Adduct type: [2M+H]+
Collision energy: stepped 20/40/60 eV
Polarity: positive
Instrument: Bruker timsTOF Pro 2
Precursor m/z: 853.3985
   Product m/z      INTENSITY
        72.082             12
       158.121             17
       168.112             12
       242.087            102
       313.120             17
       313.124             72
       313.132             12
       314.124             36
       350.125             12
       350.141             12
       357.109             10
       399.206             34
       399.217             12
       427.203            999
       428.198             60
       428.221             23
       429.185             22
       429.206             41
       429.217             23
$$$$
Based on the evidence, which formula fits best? C19H30N4O5S. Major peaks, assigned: 399.206 C18H31N4O4S+. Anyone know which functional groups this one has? amide, lactam, methoxy, tertiary amine, sulfonamide, benzene ring, piperazine. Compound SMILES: COc1ccc(S(=O)(=O)NC(C(=O)NCCN2CCN(C)C(=O)C2)C(C)C)cc1.
